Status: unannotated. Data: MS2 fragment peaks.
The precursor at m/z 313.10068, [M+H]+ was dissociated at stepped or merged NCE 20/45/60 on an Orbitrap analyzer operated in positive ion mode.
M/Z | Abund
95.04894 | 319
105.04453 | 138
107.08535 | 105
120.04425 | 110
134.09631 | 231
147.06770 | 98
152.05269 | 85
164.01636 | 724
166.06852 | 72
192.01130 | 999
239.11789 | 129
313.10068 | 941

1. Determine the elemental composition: C17H16N2O2S
2. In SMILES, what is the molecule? Cc1cc(C)cc(NC(=O)CSc2nc3ccccc3o2)c1
